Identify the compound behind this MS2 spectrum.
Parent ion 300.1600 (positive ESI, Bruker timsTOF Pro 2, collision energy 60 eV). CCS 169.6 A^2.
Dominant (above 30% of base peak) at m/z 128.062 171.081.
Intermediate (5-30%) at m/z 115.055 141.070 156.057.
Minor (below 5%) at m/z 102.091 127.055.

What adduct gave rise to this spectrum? [M+H]+
State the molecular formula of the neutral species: C18H21NO3
What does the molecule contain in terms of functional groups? amide; methoxy; benzene ring; morpholine
Substance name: 2-(7-methoxynaphthalen-1-yl)-1-[(3R)-3-methylmorpholin-4-yl]ethan-1-one
Annotated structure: COc1ccc2cccc(CC(=O)N3CCOCC3C)c2c1
